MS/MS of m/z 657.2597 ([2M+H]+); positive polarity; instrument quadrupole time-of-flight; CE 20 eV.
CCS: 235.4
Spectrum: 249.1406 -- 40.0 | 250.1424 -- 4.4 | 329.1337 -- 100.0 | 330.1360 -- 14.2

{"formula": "C15H21FN2O3S"}
